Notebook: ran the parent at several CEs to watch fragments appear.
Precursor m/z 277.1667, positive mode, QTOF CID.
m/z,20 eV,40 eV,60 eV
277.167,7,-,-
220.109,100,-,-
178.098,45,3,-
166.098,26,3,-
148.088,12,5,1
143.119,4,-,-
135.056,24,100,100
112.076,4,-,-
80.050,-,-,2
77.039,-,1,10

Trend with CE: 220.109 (C11H14N3O2+) dominant early, 135.056 (C7H7N2O+) dominant late.
{"adduct": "[M+H]+", "fragments": "220.109 C11H14N3O2+, 178.098 C9H12N3O+, 166.098 C8H12N3O+, 148.088 C8H10N3+, 135.056 C7H7N2O+", "formula": "C14H20N4O2", "smiles": "CN(CCC(=O)NC1CC1)C(=O)c1n[nH]c2c1CCC2"}
